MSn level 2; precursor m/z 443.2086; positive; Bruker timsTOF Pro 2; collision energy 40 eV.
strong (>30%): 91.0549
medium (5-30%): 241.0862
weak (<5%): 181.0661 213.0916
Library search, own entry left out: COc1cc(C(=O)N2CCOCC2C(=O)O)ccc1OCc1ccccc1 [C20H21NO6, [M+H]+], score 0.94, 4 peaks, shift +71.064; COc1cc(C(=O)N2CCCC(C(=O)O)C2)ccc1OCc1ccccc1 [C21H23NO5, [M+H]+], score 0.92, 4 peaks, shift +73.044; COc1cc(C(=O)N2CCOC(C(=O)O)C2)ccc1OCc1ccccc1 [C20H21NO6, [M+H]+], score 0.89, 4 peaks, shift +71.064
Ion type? [M+H]+
Elemental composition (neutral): C26H26N4O3
Which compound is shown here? 1-[4-(benzyloxy)-3-methoxybenzoyl]-4-{[1,2,4]triazolo[4,3-a]pyridin-3-yl}piperidine
What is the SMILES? n1nc(C2CCN(C(=O)c3ccc(OCc4ccccc4)c(OC)c3)CC2)n2ccccc12
